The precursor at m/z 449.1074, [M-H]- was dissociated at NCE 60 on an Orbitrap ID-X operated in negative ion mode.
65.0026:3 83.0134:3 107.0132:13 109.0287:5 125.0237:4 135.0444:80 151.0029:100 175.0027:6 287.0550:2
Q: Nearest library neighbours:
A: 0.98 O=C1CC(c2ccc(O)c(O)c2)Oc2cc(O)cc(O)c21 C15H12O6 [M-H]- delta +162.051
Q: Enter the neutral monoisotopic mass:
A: 450.1162
Q: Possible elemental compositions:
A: C12H21F3N6O7S (+0.5 ppm), C11H23ClF4N4O8 (+1.4 ppm), C19H18N10S2 (-2.3 ppm), C21H22O11 (-3.4 ppm), C17H24ClF5N2O2S (-4.5 ppm); 165 CHNOPSFCl formulas within 5 ppm
Q: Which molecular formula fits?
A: C21H22O11
Q: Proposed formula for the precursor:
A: C21H21O11-
Q: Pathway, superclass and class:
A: Shikimates and Phenylpropanoids > Flavonoids
Q: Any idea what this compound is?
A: Eriodictyol-7-O-glucoside
Q: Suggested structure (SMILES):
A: OCC1OC(Oc2cc(O)c3c(c2)OC(c2ccc(O)c(O)c2)CC3=O)C(O)C(O)C1O
Q: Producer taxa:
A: Viscum coloratum, Viscum articulatum, Mentha x piperita and 3 more
